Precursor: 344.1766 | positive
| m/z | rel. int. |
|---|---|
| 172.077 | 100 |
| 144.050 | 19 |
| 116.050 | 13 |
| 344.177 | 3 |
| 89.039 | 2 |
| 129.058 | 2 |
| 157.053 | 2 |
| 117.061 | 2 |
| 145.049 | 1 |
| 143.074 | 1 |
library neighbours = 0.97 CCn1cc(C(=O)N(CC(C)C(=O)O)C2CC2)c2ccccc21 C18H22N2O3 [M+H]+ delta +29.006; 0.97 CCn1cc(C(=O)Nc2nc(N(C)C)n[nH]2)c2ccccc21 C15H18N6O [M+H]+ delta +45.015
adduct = [M+H]+
formula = C22H21N3O
fragments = 172.077 C11H10NO+, 116.050 C8H6N+
name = N-[(4-cyanophenyl)methyl]-N-cyclopropyl-1-ethyl-1H-indole-3-carboxamide
smiles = CCn1cc(C(=O)N(Cc2ccc(C#N)cc2)C2CC2)c2ccccc21
instrument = Bruker timsTOF Pro 2
collision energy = 20/40/60 eV combined
ccs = 188.9
